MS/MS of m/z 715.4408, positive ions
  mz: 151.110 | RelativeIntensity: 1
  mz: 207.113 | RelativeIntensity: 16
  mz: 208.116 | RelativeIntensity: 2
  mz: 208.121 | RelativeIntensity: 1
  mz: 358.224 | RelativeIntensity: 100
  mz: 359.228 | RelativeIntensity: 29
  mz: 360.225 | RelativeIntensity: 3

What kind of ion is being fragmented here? [2M+H]+. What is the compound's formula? C19H27N5O2. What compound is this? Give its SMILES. CCn1nc(C(=O)NCc2ccnc(N(C)C)c2)c2c1C(C)OC(C)C2. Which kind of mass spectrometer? Bruker timsTOF Pro 2. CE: 20/40/60 eV combined.
